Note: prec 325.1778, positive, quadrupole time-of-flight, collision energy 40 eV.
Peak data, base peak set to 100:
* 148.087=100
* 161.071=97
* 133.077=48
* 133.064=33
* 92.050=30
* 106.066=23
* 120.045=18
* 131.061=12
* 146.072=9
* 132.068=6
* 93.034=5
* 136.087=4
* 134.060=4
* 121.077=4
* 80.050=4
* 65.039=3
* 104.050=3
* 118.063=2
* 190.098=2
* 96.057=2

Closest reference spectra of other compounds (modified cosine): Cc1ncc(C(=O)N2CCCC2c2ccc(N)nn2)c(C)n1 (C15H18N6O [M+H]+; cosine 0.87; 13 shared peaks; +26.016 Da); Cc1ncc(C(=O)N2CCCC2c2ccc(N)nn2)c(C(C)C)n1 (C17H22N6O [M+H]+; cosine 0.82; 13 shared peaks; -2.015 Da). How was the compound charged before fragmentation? [M+H]+. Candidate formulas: C14H29FN2OS2 (0.0 ppm), C17H20N6O (+2.0 ppm), C17H28N2S2 (+3.5 ppm); 35 CHNOPSFCl formulas within 10 ppm. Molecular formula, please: C17H20N6O. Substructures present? amide, pyrrolidine, pyrimidine. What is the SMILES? Cc1ncc(C(=O)N2CCCC2c2ccc(N)nn2)c(C2CC2)n1.
